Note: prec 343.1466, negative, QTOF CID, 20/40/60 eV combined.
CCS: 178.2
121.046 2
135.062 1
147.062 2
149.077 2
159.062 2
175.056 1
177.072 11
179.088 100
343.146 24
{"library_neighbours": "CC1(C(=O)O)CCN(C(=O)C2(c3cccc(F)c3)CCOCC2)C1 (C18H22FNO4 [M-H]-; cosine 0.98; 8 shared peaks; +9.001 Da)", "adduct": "[M-H]-", "neutral_mass": "344.1536", "candidate_formulas": "C19H21FN2O3 (+0.7 ppm), C17H26FO4P (-4.1 ppm), C19H24ClF3 (+5.9 ppm), C13H30Cl2N4S (-8.6 ppm); 62 CHNOPSFCl formulas within 10 ppm", "formula": "C19H21FN2O3", "precursor_ion": "C19H20FN2O3-", "rdbe": "10", "smiles": "COc1ccnc(CNC(=O)C2(c3cccc(F)c3)CCOCC2)c1"}
